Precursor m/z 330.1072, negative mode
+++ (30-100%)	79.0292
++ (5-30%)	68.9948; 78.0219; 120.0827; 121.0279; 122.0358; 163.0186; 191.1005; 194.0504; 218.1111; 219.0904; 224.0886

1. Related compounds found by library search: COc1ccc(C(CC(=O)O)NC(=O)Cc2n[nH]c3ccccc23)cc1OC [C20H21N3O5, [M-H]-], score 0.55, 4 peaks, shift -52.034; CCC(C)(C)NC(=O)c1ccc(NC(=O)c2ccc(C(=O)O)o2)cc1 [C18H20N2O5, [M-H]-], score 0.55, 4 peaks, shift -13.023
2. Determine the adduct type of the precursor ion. [M-H]-
3. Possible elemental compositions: C14H16F3N3O3 (+0.3 ppm), C9H22FN5O3S2 (-1.0 ppm), C13H27Cl2NO2S (+1.6 ppm), C11H17N5O7 (+5.1 ppm), C17H21N3S2 (-9.7 ppm); 58 CHNOPSFCl formulas within 10 ppm
4. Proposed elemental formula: C14H16F3N3O3
5. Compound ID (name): 5-[(1-cyclohexyl-2,2,2-trifluoroethyl)carbamoyl]pyrazine-2-carboxylic acid
6. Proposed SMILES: O=C(O)c1cnc(C(=O)NC(C2CCCCC2)C(F)(F)F)cn1
7. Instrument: Bruker timsTOF Pro 2
8. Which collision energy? 60 eV
9. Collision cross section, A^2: 182.7
